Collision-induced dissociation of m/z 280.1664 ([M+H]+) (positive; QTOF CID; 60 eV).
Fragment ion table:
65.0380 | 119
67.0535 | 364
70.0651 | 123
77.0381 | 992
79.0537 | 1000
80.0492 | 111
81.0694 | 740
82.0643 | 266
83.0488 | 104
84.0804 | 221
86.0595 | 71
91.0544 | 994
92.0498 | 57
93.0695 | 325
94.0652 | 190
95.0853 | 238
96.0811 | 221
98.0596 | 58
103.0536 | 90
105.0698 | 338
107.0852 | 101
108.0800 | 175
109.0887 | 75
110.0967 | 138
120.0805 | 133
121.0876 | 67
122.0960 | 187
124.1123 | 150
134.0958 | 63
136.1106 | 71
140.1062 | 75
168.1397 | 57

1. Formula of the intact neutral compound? C14H21N3O3
2. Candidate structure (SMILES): Cc1nc(C(=O)N2CCCC(C3CCOCC3)C2)no1
3. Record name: 1-(5-methyl-1,2,4-oxadiazole-3-carbonyl)-3-(oxan-4-yl)piperidine
